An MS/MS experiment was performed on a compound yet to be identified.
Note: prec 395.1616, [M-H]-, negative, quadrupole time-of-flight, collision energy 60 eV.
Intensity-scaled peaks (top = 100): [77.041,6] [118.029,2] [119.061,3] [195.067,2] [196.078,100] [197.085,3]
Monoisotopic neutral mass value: 396.1685
Which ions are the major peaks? 196.078 C13H10NO-, 77.041 C6H5-
Neutral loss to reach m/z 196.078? C9H13NO4
Q: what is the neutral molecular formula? C22H24N2O5
Unsaturation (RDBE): 12
Anyone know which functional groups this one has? carboxylic acid, amide, benzene ring
In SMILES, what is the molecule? O=C(O)CCN(CC1CCCO1)C(=O)c1ccc(C(=O)Nc2ccccc2)cc1
